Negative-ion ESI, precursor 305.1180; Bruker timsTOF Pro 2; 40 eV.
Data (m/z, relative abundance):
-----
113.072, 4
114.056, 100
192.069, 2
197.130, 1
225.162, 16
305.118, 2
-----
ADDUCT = [M-H]-
FORMULA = C12H22N2O5S
SMILES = CC1(C)CC(NS(=O)(=O)N2CCCC2C(=O)O)CCO1
